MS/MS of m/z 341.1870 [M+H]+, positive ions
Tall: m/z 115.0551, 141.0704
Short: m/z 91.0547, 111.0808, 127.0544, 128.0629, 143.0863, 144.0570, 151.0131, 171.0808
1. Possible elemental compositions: C10H25FN8O2S (-2.3 ppm), C20H24N2O3 (+3.0 ppm), C17H28ClF3O (+4.8 ppm); 41 CHNOPSFCl formulas within 10 ppm
2. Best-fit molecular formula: C20H24N2O3
3. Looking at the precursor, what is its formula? C20H25N2O3+
4. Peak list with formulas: 171.0808 C12H11O+; 141.0704 C11H9+; 128.0629 C10H8+; 115.0551 C9H7+
5. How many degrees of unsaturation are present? 10
6. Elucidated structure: COc1ccc2ccccc2c1CNC(=O)NC1CC2OCCCC12
7. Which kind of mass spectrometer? Bruker timsTOF Pro 2
8. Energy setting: 60 eV
9. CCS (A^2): 176.7
